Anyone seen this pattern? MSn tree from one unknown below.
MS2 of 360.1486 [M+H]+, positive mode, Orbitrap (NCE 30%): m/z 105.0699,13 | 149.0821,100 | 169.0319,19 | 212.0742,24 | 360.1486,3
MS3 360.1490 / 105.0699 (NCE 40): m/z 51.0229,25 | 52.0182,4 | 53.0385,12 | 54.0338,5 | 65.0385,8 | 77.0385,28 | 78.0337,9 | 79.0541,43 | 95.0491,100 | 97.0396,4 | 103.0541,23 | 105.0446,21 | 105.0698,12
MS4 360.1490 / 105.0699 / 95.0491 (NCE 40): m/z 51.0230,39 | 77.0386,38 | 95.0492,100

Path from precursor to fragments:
C17H22N5O2S+, minus C9H13N5O2S gives C8H9+
Q: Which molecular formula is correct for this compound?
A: C17H21N5O2S
Q: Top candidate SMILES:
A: c1cn2nc(C)cc2c(NC(C)c2cccc(S(=O)(=O)N(C)C)c2)n1
